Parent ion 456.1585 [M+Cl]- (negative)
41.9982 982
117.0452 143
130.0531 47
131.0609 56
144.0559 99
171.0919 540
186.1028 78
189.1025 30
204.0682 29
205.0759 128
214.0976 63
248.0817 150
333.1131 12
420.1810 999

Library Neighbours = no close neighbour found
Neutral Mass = 421.1903
Formula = C26H23N5O
Fragments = 420.1810 C26H22N5O-, 248.0817 C15H10N3O-, 171.0919 C11H11N2-, 117.0452 C7H5N2-, 41.9982 CNO-
Smiles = CC(C)C(NC(=O)c1cc(-c2cccnc2)nc2ccccc12)c1nc2ccccc2[nH]1
Instrument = Orbitrap ID-X, MSn scans merged into one pseudo-MS2
Collision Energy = NCE 15/20/40/60 merged
